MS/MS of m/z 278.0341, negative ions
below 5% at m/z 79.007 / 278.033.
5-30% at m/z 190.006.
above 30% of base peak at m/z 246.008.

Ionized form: [M-H]-
Formula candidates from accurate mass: C12H10ClN3O3 (+1.1 ppm), C8H3F2N9O (-5.3 ppm), C11H15Cl2NO3 (-5.5 ppm); 44 CHNOPSFCl formulas within 10 ppm
Proposed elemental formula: C12H10ClN3O3
Contained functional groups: ester; amide; methoxy; benzene ring; pyrazole; aryl chloride
Any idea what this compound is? methyl 4-(3-chlorobenzamido)-1H-pyrazole-3-carboxylate
SMILES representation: COC(=O)c1n[nH]cc1NC(=O)c1cccc(Cl)c1
MS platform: Bruker timsTOF Pro 2
Energy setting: 20/40/60 eV combined
CCS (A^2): 164.1
